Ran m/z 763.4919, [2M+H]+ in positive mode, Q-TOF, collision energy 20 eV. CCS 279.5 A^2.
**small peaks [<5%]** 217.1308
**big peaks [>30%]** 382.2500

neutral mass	381.2416
formula	C23H31N3O2
precursor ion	C46H63N6O4+
